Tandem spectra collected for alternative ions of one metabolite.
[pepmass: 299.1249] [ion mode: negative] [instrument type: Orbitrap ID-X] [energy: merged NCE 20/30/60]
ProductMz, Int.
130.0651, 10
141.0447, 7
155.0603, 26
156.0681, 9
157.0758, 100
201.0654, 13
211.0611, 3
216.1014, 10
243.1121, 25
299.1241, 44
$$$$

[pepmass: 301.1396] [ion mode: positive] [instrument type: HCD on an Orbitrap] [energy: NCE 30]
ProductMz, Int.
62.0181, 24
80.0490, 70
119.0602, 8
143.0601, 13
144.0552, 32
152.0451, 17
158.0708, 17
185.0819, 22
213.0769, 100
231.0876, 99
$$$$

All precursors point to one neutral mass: 300.1322 from 299.1249 as [M-H]-; 300.1323 from 301.1396 as [M+H]+.
1. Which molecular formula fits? C14H16N6O2
2. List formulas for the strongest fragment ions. from the [M-H]- precursor, 157.0758 C10H9N2-; 156.0681 C10H8N2-; 155.0603 C10H7N2-; 141.0447 C9H5N2-; 130.0651 C9H8N-
3. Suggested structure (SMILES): CC1=C(C(=O)OC(C)C)C(c2cccnc2)n2nnnc2N1
